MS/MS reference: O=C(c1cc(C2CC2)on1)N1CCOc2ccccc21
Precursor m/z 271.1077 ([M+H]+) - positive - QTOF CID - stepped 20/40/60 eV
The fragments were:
strong (>30%): 162.0555 [C9H8NO2+] 136.0397 [C7H6NO2+] 134.0604 [C8H8NO+] 271.1083 [C15H15N2O3+] 135.0682 [C8H9NO+] 120.0447 [C7H6NO+]
medium (5-30%): 106.0655 [C7H8N+] 229.0610 [C12H9N2O3+] 203.0818 [C11H11N2O2+] 69.0338 106.0292 [C6H4NO+] 243.1131 [C14H15N2O2+] 173.0711 [C10H9N2O+] 79.0546 [C6H7+] 77.0389 [C6H5+] 201.0666 [C11H9N2O2+]
CCS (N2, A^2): 158.9
